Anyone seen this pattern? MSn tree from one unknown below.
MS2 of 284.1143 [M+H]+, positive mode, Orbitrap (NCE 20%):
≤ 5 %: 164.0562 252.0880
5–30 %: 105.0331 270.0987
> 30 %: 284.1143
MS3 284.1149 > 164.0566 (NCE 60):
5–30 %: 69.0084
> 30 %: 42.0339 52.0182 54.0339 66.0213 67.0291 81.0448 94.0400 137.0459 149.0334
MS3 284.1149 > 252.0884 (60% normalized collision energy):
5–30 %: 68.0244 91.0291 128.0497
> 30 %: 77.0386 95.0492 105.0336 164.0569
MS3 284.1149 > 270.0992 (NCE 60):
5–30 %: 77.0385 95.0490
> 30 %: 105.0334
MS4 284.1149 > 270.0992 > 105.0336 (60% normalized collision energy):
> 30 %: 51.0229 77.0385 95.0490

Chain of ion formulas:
C14H14N5O2+ -(C8H8O)-> C6H6N5O+
C14H14N5O2+ -(CH4O)-> C13H10N5O+
C14H14N5O2+ -(CH2)-> C13H12N5O2+
Question: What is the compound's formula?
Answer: C14H13N5O2
Question: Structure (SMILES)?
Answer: COCc1ncc(-c2noc(-c3ccccc3)n2)c(N)n1
